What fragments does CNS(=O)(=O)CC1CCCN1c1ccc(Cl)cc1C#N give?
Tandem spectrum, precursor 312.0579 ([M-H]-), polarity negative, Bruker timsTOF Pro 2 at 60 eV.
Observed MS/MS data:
s [> 30 %] | 63.963 64.970 93.997 151.007
m [5–30 %] | 115.029
w [≤ 5 %] | 135.996
CCS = 170.1
